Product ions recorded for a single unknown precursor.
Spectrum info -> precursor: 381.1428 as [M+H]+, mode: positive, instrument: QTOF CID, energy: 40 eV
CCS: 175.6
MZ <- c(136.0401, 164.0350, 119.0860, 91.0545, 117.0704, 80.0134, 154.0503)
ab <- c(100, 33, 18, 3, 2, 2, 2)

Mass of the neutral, [M+H]+ basis: 381.1428 - 1.0073 = 380.1355 Da
127 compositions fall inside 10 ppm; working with C19H19F3N2O3 (+2.0 ppm; RDBE 10).
Candidate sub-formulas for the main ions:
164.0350 C8H6NO3+, loss of C11H14F3N
119.0860 C9H11+, loss of C10H9F3N2O3
Everything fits N-[2-(4-methylphenyl)ethyl]-N-(2,2,2-trifluoroethyl)-2H,3H-[1,4]dioxino[2,3-b]pyridine-6-carboxamide, C19H19F3N2O3, SMILES c1cc(C)ccc1CCN(CC(F)(F)F)C(=O)c1ccc2c(n1)OCCO2.
